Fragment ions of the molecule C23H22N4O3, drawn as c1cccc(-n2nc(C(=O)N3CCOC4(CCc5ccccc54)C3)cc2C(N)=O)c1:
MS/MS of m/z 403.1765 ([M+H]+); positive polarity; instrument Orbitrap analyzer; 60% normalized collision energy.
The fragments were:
232.0721 100
129.0698 90
128.0620 43
189.0660 23
214.0617 11
171.0555 10
44.0494 10
213.0776 9
116.0493 8
143.0603 8
145.0648 7
155.0603 5
